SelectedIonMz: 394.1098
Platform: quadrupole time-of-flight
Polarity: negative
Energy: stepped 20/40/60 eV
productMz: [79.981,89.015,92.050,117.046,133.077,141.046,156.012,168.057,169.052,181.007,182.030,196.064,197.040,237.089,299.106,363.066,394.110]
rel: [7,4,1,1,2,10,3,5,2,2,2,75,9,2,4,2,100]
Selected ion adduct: [M-H]-
Which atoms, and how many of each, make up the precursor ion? C18H16N7O2S-
Mass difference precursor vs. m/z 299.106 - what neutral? CH5NO2S
Empirical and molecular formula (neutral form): C18H17N7O2S
Enter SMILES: CC(Nc1ccc2nnc(-c3ccccn3)n2n1)c1cccc(S(N)(=O)=O)c1
